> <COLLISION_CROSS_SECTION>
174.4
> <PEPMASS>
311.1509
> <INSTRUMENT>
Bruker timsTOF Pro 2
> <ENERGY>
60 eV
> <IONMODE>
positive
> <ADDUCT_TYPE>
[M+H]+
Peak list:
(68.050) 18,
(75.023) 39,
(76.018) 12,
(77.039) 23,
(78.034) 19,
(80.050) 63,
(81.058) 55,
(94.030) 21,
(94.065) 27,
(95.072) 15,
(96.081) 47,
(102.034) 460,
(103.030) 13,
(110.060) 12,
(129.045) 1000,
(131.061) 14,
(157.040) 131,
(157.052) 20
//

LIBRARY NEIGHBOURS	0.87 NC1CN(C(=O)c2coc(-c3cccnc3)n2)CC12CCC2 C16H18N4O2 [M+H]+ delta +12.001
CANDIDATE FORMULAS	C17H18N4O2 (+2.1 ppm), C16H23ClN2O2 (-3.8 ppm), C14H22ClF3N2 (+4.1 ppm), C11H20F2N4O4 (-5.3 ppm), C16H22O6 (+6.4 ppm); 33 CHNOPSFCl formulas within 10 ppm
FORMULA	C17H18N4O2
FRAGMENTS	157.040 C9H5N2O+; 129.045 C8H5N2+; 102.034 C7H4N+
DIAGNOSTIC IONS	77.039 = phenyl
GROUPS	amide, benzene ring
SMILES	Cc1noc(C)c1C(C)CNC(=O)c1ccc2nccnc2c1
